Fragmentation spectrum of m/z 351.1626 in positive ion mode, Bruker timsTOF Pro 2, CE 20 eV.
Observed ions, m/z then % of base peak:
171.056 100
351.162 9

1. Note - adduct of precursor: [M+H]+
2. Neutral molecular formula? C20H19FN4O
3. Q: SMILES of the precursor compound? O=C(c1cnn(-c2ccccc2)c1)N1CCN(c2ccc(F)cc2)CC1
